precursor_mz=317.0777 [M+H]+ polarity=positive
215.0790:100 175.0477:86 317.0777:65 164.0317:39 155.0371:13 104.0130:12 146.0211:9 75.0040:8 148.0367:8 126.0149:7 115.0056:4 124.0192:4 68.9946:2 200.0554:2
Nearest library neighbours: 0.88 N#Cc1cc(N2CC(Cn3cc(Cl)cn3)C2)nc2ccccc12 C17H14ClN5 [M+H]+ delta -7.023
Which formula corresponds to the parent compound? C13H12ClF3N4
Annotation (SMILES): FC(F)(F)c1ccc(N2CC(Cn3cc(Cl)cn3)C2)nc1
Instrument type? Orbitrap ID-X, MSn scans merged into one pseudo-MS2
Energy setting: merged NCE 20/40/45/60
